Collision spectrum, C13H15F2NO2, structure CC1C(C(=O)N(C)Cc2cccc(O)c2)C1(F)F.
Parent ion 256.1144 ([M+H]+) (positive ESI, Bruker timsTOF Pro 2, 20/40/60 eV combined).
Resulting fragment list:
BIG PEAKS, over 30%	77.039 [C6H5+] 107.049 [C7H7O+]
MID-SIZE PEAKS, 5 to 30%	79.054 [C6H7+] 256.115 [C13H16F2NO2+]
SMALL PEAKS, up to 5%	206.118 [C12H16NO2+]
Collision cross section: 153.3
